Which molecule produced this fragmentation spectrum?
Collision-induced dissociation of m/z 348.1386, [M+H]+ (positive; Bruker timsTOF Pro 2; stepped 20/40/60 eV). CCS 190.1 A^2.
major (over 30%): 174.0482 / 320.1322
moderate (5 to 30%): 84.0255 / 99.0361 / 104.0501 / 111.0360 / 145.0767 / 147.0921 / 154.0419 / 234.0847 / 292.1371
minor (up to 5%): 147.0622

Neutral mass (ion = [M+H]+): 348.1386 - 1.0073 = 347.1313 Da.
Formula: C15H15F2N7O, +2.0 ppm, RDBE 11 (one of 72 candidates at 10 ppm).
So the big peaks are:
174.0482 C6H6F2N3O+, loss of C9H10N4
154.0419 C6H5FN3O+, loss of C9H11FN4
Bond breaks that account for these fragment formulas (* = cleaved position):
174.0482 *C(=O)Nc1cnn(CC(F)F)c1
Confirmed: CC(C(=O)Nc1cnn(CC(F)F)c1)n1nnc(-c2ccccc2)n1 (C15H15F2N7O).
